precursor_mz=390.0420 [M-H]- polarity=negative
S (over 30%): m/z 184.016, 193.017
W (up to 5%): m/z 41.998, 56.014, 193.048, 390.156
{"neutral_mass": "391.0490", "formula": "C18H15Cl2N3O3", "diagnostic_ions": "41.998 = cyanate", "smiles": "COc1cc(C(=O)NCCc2nc(-c3cccc(Cl)c3)no2)ccc1Cl", "instrument": "Orbitrap ID-X", "collision_energy": "20% (normalized)"}
